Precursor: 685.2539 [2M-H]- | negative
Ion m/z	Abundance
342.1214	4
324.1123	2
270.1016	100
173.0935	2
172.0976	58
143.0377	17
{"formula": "C15H22ClN3O4", "fragments": "270.1016 C12H17ClN3O2-; 172.0976 C8H14NO3-; 143.0377 C6H8ClN2-", "smiles": "O1CCC(N(CCC(=O)O)C(=O)Cn2nc(C)c(Cl)c2C)CC1", "instrument": "Bruker timsTOF Pro 2", "collision_energy": "60 eV", "ccs": "262.8"}
